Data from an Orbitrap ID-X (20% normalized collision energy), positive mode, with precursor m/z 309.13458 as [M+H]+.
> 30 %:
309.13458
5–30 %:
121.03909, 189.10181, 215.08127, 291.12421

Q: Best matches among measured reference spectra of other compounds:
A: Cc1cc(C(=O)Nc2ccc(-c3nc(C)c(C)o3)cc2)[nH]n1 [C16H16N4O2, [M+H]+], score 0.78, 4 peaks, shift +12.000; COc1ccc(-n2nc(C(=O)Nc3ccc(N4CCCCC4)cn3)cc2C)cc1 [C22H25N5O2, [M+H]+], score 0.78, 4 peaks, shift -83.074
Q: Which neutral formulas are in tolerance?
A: C17H16N4O2 (-0.1 ppm), C10H21F4N2O2P (-1.2 ppm), C9H20N6O4S (+2.0 ppm), C11H22Cl2N6 (-3.2 ppm); 20 CHNOPSFCl formulas within 5 ppm
Q: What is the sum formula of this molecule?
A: C17H16N4O2
Q: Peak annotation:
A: 291.12421 C17H15N4O+; 215.08127 C12H11N2O2+; 189.10181 C11H13N2O+; 121.03909 C6H5N2O+
Q: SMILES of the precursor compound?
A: COc1ccc(-c2cc(C(=O)Nc3ccccn3)n(C)n2)cc1
Q: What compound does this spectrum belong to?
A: EiM08-38451
